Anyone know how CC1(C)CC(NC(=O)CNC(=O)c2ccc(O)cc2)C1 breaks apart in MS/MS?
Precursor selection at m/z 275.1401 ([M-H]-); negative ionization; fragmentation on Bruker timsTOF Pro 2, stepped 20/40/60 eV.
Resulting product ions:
**MAJOR [over 30%]** 93.035	181.098	275.140
**MODERATE [5 to 30%]** 99.057	118.031	148.041	155.119
**MINOR [up to 5%]** 72.046	92.028	132.045	176.035
CCS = 175.4
